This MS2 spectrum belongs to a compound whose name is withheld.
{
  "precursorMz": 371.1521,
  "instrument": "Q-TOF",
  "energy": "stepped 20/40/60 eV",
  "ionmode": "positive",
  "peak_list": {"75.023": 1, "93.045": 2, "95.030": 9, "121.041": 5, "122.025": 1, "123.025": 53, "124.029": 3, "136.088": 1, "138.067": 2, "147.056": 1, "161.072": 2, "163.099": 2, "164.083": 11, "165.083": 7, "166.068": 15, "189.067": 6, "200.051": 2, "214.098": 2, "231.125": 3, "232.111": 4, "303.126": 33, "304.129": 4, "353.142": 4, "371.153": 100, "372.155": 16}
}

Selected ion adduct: [M+H]+
Any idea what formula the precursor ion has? C19H20FN4O3+
Precursor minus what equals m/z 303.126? C4H4O
Which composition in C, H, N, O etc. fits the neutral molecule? C19H19FN4O3
Proposed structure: O=C(NCCNC(=O)c1ccccc1F)c1ccnc(NC(=O)C2CC2)c1
